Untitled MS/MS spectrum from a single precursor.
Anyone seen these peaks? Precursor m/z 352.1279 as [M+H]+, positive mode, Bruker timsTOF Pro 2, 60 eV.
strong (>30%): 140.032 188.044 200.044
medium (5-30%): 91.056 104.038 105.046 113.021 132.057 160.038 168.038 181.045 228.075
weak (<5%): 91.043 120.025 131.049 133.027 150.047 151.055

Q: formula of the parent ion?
C17H17F3N3O2+
Fragmentation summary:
228.075 C10H9F3N3+; 200.044 C8H5F3N3+; 188.044 C7H5F3N3+; 131.049 C9H7O+
What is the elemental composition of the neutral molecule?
C17H16F3N3O2
What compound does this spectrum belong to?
1-(3-methylphenoxy)-3-[3-(trifluoromethyl)-1H-pyrazolo[4,3-c]pyridin-1-yl]propan-2-ol
Which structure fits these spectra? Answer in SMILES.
Cc1cccc(OCC(O)Cn2nc(C(F)(F)F)c3cnccc32)c1
